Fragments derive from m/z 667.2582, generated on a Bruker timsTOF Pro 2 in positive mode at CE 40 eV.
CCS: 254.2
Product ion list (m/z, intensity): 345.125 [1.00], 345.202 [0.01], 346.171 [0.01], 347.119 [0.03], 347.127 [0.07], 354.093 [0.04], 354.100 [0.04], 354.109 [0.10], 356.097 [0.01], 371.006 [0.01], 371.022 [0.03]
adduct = [2M+Na]+
formula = C16H22N2O3S
